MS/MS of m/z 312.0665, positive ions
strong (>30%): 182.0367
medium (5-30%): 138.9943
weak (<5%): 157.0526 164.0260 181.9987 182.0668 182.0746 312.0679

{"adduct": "[M+H]+", "formula": "C14H15Cl2N3O", "smiles": "Cc1nn(CCNC(=O)c2ccccc2Cl)c(C)c1Cl", "instrument": "Orbitrap ID-X", "collision_energy": "NCE 30%"}
